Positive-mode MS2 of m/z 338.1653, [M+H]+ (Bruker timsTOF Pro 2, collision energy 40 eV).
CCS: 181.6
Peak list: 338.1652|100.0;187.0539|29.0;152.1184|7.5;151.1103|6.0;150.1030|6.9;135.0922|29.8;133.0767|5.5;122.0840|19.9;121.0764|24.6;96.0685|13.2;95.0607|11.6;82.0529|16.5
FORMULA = C15H23N5O2S
SMILES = CC(C)Cn1cnc(S(=O)(=O)NCC2CCc3nccn3C2)c1
